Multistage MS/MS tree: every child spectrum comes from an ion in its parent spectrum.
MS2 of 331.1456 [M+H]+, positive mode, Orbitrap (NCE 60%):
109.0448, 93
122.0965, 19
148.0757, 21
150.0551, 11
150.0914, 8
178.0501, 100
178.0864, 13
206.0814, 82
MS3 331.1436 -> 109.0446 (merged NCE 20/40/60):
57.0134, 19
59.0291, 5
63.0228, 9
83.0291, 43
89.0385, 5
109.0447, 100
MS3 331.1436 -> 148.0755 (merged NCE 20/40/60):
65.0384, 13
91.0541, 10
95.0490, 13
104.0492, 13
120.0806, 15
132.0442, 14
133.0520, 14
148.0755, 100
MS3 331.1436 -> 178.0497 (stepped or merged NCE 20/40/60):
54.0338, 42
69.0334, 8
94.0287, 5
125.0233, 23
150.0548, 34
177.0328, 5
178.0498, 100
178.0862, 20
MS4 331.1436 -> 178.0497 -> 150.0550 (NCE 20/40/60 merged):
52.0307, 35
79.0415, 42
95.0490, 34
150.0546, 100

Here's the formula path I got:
C18H20FN2O3+ -(C11H14N2O3)-> C7H6F+
C18H20FN2O3+ -(C9H10FNO2)-> C9H10NO+
C18H20FN2O3+ -(C9H12FN)-> C9H8NO3+ -(CO)-> C8H8NO2+
{"formula": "C18H19FN2O3", "smiles": "N(Cc1ccc(F)cc1)C(=O)c1c(OC)cc(=O)n2c1CCCC2"}
